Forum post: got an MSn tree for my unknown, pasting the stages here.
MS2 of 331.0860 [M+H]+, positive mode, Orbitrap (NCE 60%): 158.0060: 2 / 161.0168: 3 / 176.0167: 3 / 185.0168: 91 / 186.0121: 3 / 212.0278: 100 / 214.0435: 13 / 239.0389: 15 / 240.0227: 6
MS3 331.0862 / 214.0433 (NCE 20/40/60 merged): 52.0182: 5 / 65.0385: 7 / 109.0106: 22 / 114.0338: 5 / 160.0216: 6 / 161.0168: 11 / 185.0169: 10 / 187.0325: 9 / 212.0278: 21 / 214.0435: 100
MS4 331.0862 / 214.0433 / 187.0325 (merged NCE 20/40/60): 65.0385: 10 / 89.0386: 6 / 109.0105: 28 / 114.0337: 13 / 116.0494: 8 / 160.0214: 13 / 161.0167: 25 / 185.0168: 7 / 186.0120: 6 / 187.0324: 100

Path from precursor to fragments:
C15H15N4O3S+, minus C4H7NO3 gives C11H8N3S+, minus CHN gives C10H7N2S+
What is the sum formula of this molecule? C15H14N4O3S
Assigned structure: O=C(NC(CO)CO)c1nccnc1-c1nc2ccccc2s1
